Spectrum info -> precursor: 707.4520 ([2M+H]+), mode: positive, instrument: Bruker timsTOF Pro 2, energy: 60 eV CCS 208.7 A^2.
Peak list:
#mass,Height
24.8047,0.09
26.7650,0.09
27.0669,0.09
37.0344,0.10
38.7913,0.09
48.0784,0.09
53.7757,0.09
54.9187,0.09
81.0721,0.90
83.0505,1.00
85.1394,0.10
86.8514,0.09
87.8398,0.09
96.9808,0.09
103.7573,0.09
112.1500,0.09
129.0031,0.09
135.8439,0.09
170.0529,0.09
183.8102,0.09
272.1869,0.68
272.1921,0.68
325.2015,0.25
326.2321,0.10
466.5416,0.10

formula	C20H27N5O
rdbe	10
smiles	CC(C)C1N(c2cnc(C#N)cn2)CC12CCN(C(=O)C1CC1C)CC2
